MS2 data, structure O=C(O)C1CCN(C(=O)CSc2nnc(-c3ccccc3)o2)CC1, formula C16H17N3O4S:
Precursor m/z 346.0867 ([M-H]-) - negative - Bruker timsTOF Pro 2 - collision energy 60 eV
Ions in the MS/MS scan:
0-5% at m/z 126.0539,177.0133.
5-30% at m/z 128.0173.
30-100% at m/z 128.0712,145.0413.
Ion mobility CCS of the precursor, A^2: 179.9
